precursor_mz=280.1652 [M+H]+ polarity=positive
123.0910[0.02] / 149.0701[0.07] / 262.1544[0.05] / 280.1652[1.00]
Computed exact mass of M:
279.1583
Candidate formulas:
C12H23F2N3S (-0.5 ppm), C14H21N3O3 (-1.3 ppm), C9H22ClN7O (+1.7 ppm), C8H22N7O2P (+2.4 ppm), C14H24ClF2N (+5.0 ppm)
Give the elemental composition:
C14H21N3O3
What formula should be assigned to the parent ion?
C14H22N3O3+
Losses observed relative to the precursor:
H2O (water) to 262.1544
Q: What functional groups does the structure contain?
amide, alcohol, pyridine
2D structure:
CN(C)c1ccc(C(=O)NCC2(O)CCOCC2)cn1
Instrument:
Orbitrap ID-X
Collision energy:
NCE 20%
